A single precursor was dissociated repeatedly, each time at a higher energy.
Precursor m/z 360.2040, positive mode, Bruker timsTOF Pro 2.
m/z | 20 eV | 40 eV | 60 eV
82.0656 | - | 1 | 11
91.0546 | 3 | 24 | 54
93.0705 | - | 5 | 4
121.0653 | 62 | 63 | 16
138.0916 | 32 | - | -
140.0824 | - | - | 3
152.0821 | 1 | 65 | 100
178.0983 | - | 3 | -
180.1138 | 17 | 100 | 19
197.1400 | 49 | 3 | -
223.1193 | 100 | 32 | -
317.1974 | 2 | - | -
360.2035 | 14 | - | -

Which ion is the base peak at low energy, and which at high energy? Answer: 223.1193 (C10H15N4O2+) and 152.0821 (C7H10N3O+), respectively.
adduct: [M+H]+
formula: C18H25N5O3
smiles: COc1ccccc1CNC(=O)NCCCn1nc2n(c1=O)CCCC2
name: 1-[(2-methoxyphenyl)methyl]-3-(3-{3-oxo-2H,3H,5H,6H,7H,8H-[1,2,4]triazolo[4,3-a]pyridin-2-yl}propyl)urea
